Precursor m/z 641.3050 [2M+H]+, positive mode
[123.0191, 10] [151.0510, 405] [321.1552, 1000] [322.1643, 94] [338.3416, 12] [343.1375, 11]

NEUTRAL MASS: 320.1485
FORMULA: C15H20N4O4
SMILES: C1COCC2CN(C(=O)c3cnn4c3OCCC4)CC12C(N)=O
INSTRUMENT: Bruker timsTOF Pro 2
COLLISION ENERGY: 40 eV
CCS: 246.2
